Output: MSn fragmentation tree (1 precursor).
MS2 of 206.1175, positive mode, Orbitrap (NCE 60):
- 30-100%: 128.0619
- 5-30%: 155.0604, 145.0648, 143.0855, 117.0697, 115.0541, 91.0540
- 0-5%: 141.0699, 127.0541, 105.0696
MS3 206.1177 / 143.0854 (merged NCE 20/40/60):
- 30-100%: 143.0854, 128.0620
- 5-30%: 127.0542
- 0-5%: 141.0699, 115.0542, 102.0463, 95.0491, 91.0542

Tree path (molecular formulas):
C12H16NO2+, minus CH5NO2 gives C11H11+
- The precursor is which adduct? [M+H]+
- Give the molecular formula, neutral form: C12H15NO2
- Chemical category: Carboxylic acids and derivatives
- What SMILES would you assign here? NC1(C(=O)O)CCCCc2ccccc21
- Name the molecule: 5-Amino-6,7,8,9-tetrahydro-5H-benzocycloheptene-5-carboxylic acid
